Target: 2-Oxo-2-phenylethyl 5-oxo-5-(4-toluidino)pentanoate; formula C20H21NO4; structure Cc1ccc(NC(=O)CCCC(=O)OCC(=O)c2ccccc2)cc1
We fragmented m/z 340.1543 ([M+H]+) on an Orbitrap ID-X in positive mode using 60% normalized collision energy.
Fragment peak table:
m/z 55.0177 = 13, 79.0540 = 3, 87.0439 = 2, 91.0540 = 52, 106.0649 = 100, 108.0806 = 26, 118.0650 = 3, 119.0490 = 6, 134.0599 = 83, 144.0806 = 3, 176.1070 = 97.
